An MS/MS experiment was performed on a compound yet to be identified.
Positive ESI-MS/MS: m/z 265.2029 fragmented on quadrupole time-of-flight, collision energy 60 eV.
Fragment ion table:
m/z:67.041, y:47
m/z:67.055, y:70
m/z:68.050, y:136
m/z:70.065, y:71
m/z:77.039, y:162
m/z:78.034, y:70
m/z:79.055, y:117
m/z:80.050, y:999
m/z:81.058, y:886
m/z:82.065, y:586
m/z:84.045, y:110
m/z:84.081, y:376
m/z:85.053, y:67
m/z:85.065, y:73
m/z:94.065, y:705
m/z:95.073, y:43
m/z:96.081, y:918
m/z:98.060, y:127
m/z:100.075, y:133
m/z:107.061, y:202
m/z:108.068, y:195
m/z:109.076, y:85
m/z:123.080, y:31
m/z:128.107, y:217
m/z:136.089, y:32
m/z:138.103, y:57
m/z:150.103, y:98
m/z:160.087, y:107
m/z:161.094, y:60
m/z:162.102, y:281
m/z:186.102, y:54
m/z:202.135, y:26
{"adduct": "[M+H]+", "formula": "C14H24N4O", "smiles": "COC1CC(CN(C)c2ncc(C)c(C)n2)N(C)C1"}
